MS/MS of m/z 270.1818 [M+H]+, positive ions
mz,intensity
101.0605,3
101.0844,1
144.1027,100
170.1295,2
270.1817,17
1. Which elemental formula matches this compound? C13H23N3O3
2. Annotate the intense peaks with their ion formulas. 144.1027 C7H14NO2+
3. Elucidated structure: c1(C(C)(C)C)nc(CN(C)C2(CO)CCOC2)no1
4. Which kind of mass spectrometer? Bruker timsTOF Pro 2
5. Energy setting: 20 eV
6. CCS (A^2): 167.1
